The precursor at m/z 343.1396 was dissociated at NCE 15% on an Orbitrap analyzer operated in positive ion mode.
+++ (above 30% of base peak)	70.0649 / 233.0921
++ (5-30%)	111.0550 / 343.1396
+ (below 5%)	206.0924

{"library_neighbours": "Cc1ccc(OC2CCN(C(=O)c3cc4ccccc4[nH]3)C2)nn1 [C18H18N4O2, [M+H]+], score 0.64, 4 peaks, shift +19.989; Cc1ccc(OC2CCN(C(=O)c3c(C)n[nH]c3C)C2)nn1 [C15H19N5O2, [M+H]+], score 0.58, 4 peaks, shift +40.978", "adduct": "[M+H]+", "candidate_formulas": "C17H18N4O4 (-1.4 ppm), C18H19FN4S (+2.6 ppm), C14H24F2O5S (+3.1 ppm), C11H24Cl2N6O2 (-4.3 ppm); 34 CHNOPSFCl formulas within 5 ppm", "formula": "C17H18N4O4", "fragments": "233.0921 C12H13N2O3+; 206.0924 C10H12N3O2+; 111.0550 C5H7N2O+; 70.0649 C4H8N+", "diagnostic_ions": "70.0649 = pyrrolinium (proline/pyrrolidine immonium)", "groups": "urea; benzene ring; pyrrolidine; pyrimidine", "smiles": "n1ccc(OC2CCN(C(=O)Nc3ccc4c(c3)OCO4)C2)nc1C", "name": "N-(2H-1,3-benzodioxol-5-yl)-3-[(2-methylpyrimidin-4-yl)oxy]pyrrolidine-1-carboxamide"}
